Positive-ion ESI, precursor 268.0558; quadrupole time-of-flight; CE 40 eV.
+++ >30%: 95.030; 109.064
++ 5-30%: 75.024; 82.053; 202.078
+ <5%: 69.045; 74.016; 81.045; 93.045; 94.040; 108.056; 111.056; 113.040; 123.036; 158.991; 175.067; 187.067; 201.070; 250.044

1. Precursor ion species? [M+H]+
2. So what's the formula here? C11H10FN3O2S
3. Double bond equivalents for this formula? 8
4. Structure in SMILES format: Cc1ccnc(NS(=O)(=O)c2cccc(F)c2)n1
